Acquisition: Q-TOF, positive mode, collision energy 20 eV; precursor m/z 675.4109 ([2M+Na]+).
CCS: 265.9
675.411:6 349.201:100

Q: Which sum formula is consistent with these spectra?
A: C19H26N4O
Q: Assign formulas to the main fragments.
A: 349.201 C19H26N4NaO+
